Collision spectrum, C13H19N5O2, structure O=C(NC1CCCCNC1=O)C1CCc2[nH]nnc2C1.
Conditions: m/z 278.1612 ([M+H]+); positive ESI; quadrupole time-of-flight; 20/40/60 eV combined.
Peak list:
above 30% of base peak: 84.0815 [C5H10N+]	94.0659 [C6H8N+]	122.0630	129.1033 [C6H13N2O+]	278.1616 [C13H20N5O2+]. 5-30%: 77.0396 [C6H5+]	96.0815 [C6H10N+]	112.0766 [C6H10NO+]	149.0831 [C7H9N4+]	155.0826 [C7H11N2O2+]	260.1515 [C13H18N5O+]. below 5%: 93.0579 [C6H7N+]	111.0927 [C6H11N2+]	232.1458	250.1557.
CCS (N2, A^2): 162.3
